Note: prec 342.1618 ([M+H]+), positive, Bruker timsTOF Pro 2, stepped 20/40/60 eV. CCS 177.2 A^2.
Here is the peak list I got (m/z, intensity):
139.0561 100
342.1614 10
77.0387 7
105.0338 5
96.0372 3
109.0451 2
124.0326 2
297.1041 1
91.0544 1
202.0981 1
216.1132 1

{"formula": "C19H20FN3O2", "name": "2-({ethyl[(3-fluoro-4-methoxyphenyl)methyl]amino}methyl)-4H-pyrido[1,2-a]pyrimidin-4-one", "smiles": "c1(CN(CC)Cc2cc(=O)n3ccccc3n2)ccc(OC)c(F)c1"}
